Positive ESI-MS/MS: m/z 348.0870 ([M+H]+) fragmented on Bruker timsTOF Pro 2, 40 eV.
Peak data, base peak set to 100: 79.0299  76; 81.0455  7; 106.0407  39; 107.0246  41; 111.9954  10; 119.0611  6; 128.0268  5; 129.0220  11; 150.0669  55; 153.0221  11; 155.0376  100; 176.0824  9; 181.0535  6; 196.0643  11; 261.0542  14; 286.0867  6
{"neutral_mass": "347.0785", "precursor_ion": "C15H15ClN5O3+", "fragments": "155.0376 C7H8ClN2+; 150.0669 C7H8N3O+; 79.0299 C4H3N2+", "formula": "C15H14ClN5O3", "rdbe": "11", "groups": "carboxylic acid; amide; aniline nitrogen; pyridine; piperazine; aryl chloride", "smiles": "O=C(O)c1cnc(C(=O)N2CCN(c3ccc(Cl)cn3)CC2)cn1"}
